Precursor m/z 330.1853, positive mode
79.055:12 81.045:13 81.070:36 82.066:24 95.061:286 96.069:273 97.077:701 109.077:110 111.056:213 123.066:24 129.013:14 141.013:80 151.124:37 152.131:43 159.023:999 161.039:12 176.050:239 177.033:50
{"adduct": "[M+H]+", "neutral_mass": "329.1773", "formula": "C15H27N3O3S", "precursor_ion": "C15H28N3O3S+", "groups": "sulfonamide, pyrazole", "smiles": "C(C(C)C)n1nc(C)c(S(=O)(=O)NC(C)C2CCOC2)c1C", "name": "3,5-dimethyl-1-(2-methylpropyl)-N-[1-(oxolan-3-yl)ethyl]-1H-pyrazole-4-sulfonamide", "instrument": "Bruker timsTOF Pro 2", "collision_energy": "60 eV", "ccs": "175.0"}
